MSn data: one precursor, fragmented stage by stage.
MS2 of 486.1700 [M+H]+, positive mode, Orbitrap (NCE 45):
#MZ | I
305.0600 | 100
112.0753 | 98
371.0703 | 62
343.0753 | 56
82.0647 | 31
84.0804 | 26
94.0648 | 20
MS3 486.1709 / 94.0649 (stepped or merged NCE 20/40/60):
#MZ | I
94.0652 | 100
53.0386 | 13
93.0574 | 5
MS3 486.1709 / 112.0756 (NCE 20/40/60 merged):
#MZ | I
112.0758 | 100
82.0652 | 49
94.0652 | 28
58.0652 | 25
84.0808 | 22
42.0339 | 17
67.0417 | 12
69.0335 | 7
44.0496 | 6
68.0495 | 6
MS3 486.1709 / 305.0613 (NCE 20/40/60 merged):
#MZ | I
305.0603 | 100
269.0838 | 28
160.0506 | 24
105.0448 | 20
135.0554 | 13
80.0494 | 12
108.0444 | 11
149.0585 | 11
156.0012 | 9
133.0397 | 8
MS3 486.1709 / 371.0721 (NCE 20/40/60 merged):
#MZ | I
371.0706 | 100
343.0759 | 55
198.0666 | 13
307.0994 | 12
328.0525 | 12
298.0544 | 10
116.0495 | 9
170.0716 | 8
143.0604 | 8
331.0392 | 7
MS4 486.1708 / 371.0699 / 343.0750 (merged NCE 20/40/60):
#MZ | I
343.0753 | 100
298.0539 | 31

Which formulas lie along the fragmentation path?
C24H26ClFN5O3+, minus C18H18ClFN4O3 gives C6H8N+
C24H26ClFN5O3+, minus C18H16ClFN4O2 gives C6H10NO+
C24H26ClFN5O3+, minus C3H14FNO2 gives C21H12ClN4O+, minus CO gives C20H12ClN4+
{"formula": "C24H25ClFN5O3", "class": "Diazanaphthalenes / Benzodiazines", "name": "Afatinib", "smiles": "CN(C)CC=CC(=O)Nc1cc2c(Nc3ccc(F)c(Cl)c3)ncnc2cc1OC1CCOC1"}
